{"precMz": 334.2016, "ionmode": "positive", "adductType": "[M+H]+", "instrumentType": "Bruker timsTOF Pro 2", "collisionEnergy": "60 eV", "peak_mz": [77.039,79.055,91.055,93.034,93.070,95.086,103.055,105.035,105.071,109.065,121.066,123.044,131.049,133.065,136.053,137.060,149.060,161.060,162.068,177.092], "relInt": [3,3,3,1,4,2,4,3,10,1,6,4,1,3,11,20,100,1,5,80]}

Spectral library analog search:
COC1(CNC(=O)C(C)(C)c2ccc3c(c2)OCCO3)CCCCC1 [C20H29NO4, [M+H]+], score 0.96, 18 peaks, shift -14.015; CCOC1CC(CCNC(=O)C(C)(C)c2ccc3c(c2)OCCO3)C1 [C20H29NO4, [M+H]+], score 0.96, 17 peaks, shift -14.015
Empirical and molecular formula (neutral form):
C19H27NO4
Main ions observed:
177.092 C11H13O2+; 149.060 C9H9O2+; 137.060 C8H9O2+; 136.053 C8H8O2+; 105.071 C8H9+
Present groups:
amide; benzene ring
Assigned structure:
CC1(C)CC(NC(=O)C(C)(C)c2ccc3c(c2)OCCO3)CCO1
